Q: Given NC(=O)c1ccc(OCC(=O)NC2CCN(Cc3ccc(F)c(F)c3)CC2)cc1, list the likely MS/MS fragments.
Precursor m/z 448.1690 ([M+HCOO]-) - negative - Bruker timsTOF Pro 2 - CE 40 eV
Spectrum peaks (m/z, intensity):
136.0407/100 (C7H6NO2-);344.1575/21 (C19H20F2N3O-);93.0351/10 (C6H5O-)
Ion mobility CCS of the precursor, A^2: 201.2
